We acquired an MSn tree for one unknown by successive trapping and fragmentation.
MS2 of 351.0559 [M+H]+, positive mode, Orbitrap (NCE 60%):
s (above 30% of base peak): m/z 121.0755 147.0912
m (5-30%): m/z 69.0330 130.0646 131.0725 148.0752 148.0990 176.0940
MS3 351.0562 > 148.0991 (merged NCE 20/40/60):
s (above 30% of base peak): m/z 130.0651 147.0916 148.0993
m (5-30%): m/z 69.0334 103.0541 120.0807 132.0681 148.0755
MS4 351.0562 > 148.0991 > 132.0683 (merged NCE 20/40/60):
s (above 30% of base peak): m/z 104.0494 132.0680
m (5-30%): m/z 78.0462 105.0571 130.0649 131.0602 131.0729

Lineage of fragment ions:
C16H16ClN2O3S+ -(C7H4ClO3S)-> C9H12N2+ -(CH4)-> C8H8N2+
Q: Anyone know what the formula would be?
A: C16H15ClN2O3S
Q: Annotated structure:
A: O=C1CCCN1c1cccc(NS(=O)(=O)c2cccc(Cl)c2)c1
